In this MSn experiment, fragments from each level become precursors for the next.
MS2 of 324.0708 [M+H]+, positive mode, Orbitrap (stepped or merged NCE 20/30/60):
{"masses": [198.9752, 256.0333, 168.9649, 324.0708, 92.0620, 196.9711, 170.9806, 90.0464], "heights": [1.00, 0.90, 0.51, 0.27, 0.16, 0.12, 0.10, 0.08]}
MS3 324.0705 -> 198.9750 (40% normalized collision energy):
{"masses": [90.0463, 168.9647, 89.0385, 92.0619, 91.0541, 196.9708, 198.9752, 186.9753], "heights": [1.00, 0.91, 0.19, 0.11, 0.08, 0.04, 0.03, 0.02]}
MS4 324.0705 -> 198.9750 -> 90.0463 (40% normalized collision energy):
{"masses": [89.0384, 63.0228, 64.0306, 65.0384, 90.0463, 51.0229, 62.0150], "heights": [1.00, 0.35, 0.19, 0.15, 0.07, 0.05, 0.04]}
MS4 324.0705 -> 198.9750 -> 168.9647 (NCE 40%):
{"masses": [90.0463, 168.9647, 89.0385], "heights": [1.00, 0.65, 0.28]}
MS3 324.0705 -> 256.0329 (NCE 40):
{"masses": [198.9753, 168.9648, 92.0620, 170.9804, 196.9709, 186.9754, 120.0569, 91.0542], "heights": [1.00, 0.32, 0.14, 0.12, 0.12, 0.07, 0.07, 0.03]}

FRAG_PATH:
C14H19BrN3O+ -(C6H11N3)-> C8H8BrO+ -(CH2BrO)-> C7H6+
C14H19BrN3O+ -(C6H11N3)-> C8H8BrO+ -(CH2O)-> C7H6Br+
C14H19BrN3O+ -(C3H4N2)-> C11H15BrNO+
From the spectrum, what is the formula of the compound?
C14H18BrN3O
Can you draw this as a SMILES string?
COc1ccc(Br)cc1CNCCCn1ccnc1
